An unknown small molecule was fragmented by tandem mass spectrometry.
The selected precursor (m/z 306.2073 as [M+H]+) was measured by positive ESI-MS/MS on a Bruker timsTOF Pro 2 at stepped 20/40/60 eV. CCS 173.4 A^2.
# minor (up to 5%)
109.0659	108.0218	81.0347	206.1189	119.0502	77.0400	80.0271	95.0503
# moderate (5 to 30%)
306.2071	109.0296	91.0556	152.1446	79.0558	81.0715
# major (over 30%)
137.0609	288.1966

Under [M+H]+, neutral M equals 306.2073 - 1.0073 = 305.2000 Da.
10 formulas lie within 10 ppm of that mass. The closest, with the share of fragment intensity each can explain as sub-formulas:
C11H27N7OS +0.8 ppm, 87%
C18H27NO3 +3.0 ppm, 100%
C13H28ClN5O +5.8 ppm, 87%
Given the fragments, C18H27NO3 is the most plausible formula (+3.0 ppm; RDBE 6).
Working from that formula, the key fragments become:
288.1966 C18H26NO2+, loss of water (H2O)
152.1446 C10H18N+, loss of C8H10O3
137.0609 C8H9O2+, loss of C10H19NO
109.0296 C6H5O2+, loss of C12H23NO
91.0556 C7H7+, loss of C11H21NO3
81.0715 C6H9+, loss of C12H19NO3
79.0558 C6H7+, loss of C12H21NO3
The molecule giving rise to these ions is CCCc1occc1C(=O)N1CCCC1C1CCCCC1O (C18H27NO3).
